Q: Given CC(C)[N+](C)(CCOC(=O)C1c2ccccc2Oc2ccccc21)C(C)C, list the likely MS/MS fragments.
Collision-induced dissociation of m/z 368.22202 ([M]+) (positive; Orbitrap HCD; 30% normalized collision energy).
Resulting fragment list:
58.06517 (13), 100.11207 (100, C6H14N+), 181.06504 (73, C13H9O+), 223.11220 (3), 253.08624 (3, C16H13O3+), 326.17545 (14, C20H24NO3+), 368.22232 (4, C23H30NO3+)
